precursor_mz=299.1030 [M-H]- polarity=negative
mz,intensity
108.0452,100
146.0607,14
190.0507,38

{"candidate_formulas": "C12H20F3O3P (+0.2 ppm), C17H17FN2S (+2.1 ppm), C16H16N2O4 (-2.4 ppm); 20 CHNOPSFCl formulas within 5 ppm", "formula": "C16H16N2O4", "precursor_ion": "C16H15N2O4-", "fragments": "190.0507 C10H8NO3-, 146.0607 C9H8NO-, 108.0452 C6H6NO-", "smiles": "O=C(O)CCc1ccc(NC(=O)c2cc(C3CC3)on2)cc1", "instrument": "Orbitrap ID-X", "collision_energy": "NCE 30%"}
